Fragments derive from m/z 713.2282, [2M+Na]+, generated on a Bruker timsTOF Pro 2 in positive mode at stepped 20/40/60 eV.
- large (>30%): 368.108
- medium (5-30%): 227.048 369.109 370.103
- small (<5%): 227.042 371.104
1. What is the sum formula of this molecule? C14H23N3O3S2
2. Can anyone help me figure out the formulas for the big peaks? 368.108 C14H23N3NaO3S2+
